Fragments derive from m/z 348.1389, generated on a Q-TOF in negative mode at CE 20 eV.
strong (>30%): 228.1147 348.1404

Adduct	[M-H]-
Formula	C17H23N3O3S
Name	N-{1-[2-(ethanesulfonyl)ethyl]-1H-pyrazol-4-yl}-2-phenylbutanamide
Smiles	CCC(C(=O)Nc1cnn(CCS(=O)(=O)CC)c1)c1ccccc1
